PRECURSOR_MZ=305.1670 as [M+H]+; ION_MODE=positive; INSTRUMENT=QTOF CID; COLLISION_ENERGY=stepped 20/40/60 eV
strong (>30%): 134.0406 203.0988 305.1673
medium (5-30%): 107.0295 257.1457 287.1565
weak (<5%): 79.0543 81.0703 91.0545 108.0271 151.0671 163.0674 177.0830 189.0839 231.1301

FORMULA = C17H21FN2O2
SMILES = c1cc(CN2CCCC2C2COCCC2O)c(C#N)cc1F
NAME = 5-fluoro-2-{[2-(4-hydroxyoxan-3-yl)pyrrolidin-1-yl]methyl}benzonitrile
